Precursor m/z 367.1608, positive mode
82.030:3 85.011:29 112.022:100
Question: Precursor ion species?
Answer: [M+H]+
Question: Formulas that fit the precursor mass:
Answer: C17H29ClFO3P (+2.3 ppm), C17H23FN4O2S (+2.6 ppm), C16H25ClF6 (-3.8 ppm), C11H26Cl2F2N6O (+6.0 ppm), C20H25F2O2P (-6.8 ppm); 83 CHNOPSFCl formulas within 10 ppm
Question: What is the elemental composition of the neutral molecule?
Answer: C17H23FN4O2S
Question: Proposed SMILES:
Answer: Cc1ncsc1CN1CC(F)CC1CN(C)C(=O)c1c(C)noc1C
Question: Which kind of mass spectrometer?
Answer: Bruker timsTOF Pro 2
Question: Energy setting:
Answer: 60 eV
Question: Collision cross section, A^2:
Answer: 182.6
